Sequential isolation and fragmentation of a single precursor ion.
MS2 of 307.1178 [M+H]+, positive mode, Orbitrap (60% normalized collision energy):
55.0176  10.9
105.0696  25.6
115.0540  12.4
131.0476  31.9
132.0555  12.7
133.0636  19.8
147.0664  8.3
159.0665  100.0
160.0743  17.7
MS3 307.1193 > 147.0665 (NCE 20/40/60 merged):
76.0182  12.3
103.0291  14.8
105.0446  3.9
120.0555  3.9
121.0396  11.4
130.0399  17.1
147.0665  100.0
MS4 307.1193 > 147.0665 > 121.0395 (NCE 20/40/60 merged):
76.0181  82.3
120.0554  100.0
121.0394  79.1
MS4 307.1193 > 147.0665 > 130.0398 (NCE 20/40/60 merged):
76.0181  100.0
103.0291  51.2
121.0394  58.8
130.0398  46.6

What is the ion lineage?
C17H15N4O2+ -(C10H8O2)-> C7H7N4+ -(H3N)-> C7H4N3+
Which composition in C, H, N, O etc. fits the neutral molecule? C17H14N4O2. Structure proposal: c1coc(C(CNc2ncnc3cnccc23)c2ccco2)c1.
